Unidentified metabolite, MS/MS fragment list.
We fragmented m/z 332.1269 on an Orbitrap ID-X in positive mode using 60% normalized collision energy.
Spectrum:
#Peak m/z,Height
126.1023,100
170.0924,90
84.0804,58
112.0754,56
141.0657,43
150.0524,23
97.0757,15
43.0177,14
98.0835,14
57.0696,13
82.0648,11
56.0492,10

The [M+H]+ assignment implies a neutral mass of 332.1269 - 1.0073 = 331.1196 Da.
Of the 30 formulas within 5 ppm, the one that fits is C13H21N3O5S (-1.7 ppm, RDBE 5).
Given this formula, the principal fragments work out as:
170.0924 C7H12N3O2+, loss of C6H10O3S
141.0657 C6H9N2O2+, loss of C7H13NO3S
126.1023 C6H12N3+, loss of C7H10O5S
112.0754 C6H10NO+, loss of C7H12N2O4S
98.0835 C5H10N2+, loss of C8H12NO5S
97.0757 C5H9N2+, loss of C8H13NO5S
84.0804 C5H10N+, loss of C8H12N2O5S; tetrahydropyridinium (piperidine type)
57.0696 C4H9+, loss of C9H13N3O5S; butyl cation
43.0177 C2H3O+, loss of C11H19N3O4S
With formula C13H21N3O5S, the structure that explains the spectrum is CC(C)(C)S(=O)(=O)CC(=O)N1CCCC(c2n[nH]c(=O)o2)C1.
